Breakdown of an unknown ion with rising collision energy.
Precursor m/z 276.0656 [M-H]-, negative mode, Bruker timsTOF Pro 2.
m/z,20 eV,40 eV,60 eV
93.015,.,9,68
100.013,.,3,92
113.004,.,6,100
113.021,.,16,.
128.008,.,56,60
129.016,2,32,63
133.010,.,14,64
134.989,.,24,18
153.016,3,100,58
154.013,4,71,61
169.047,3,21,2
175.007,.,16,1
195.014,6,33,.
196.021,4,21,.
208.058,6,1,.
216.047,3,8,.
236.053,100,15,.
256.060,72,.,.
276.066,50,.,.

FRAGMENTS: 256.060 C12H9F3NO2-; 236.053 C12H8F2NO2-; 196.021 C9H4F2NO2-; 195.014 C9H3F2NO2-; 175.007 C9H2FNO2-; 129.016 C6H3F2O-; 128.008 C6H2F2O-; 113.021 C6H3F2-
FORMULA: C12H11F4NO2
NAME: N-cyclopropyl-N-(2,2-difluoroethyl)-2,4-difluoro-6-hydroxybenzamide
SMILES: O=C(c1c(O)cc(F)cc1F)N(CC(F)F)C1CC1
